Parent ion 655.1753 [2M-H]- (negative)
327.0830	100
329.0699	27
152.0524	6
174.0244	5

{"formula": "C14H20N2O3S2", "smiles": "O=C(NC1CCS(=O)(=O)CC1)c1scnc1C1CCCC1", "instrument": "Bruker timsTOF Pro 2", "collision_energy": "20/40/60 eV combined", "ccs": "243.7"}
